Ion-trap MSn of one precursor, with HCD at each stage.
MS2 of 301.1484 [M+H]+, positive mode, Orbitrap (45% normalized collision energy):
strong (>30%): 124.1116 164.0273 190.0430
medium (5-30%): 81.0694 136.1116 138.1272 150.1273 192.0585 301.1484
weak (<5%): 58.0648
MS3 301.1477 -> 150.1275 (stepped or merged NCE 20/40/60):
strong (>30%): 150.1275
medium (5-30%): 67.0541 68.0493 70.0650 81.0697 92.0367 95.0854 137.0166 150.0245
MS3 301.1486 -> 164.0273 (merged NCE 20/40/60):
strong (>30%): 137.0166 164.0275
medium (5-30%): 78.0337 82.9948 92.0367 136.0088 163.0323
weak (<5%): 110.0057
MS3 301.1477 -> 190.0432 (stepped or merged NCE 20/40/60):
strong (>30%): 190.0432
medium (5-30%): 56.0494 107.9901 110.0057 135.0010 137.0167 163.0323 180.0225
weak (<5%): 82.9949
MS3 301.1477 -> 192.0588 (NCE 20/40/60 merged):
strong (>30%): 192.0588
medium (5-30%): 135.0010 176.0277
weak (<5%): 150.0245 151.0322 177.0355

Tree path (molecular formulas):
C16H21N4S+ -(C6H5N3S)-> C10H16N+
C16H21N4S+ -(C9H15N)-> C7H6N3S+
C16H21N4S+ -(C7H13N)-> C9H8N3S+
C16H21N4S+ -(C7H11N)-> C9H10N3S+
Proposed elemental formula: C16H20N4S
SMILES: c1cc2sc(N3CC(N4CC5CCCC5C4)C3)nc2cn1
